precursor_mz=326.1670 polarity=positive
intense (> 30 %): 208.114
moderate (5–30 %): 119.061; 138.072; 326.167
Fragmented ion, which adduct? [M+H]+. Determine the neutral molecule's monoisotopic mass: 325.1590. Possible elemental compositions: C11H22ClF2N7 (+1.2 ppm), C19H20FN3O (+2.1 ppm), C9H21F2N9S (-3.5 ppm), C14H26F2NO3P (-6.5 ppm); 30 CHNOPSFCl formulas within 10 ppm. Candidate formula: C19H20FN3O. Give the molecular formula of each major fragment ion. 208.114 C12H15FNO+, 138.072 C8H9FN+, 119.061 C7H7N2+. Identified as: N-[2-(1H-1,3-benzodiazol-1-yl)-1-(4-fluorophenyl)ethyl]butanamide. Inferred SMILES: CCCC(=O)NC(Cn1cnc2ccccc21)c1ccc(F)cc1. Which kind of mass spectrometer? Bruker timsTOF Pro 2. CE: 20 eV. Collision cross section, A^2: 180.1.
